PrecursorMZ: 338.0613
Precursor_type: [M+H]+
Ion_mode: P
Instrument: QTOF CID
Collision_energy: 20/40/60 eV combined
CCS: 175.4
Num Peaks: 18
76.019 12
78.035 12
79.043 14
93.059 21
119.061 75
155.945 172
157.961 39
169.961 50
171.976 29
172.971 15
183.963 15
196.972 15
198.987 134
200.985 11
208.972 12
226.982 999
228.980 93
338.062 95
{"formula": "C13H16BrN5O", "groups": "amide, aniline nitrogen, pyridine, pyrazole, aryl bromide", "smiles": "c1(Br)cnc(N(C)C)c(C(=O)Nc2cnn(CC)c2)c1"}
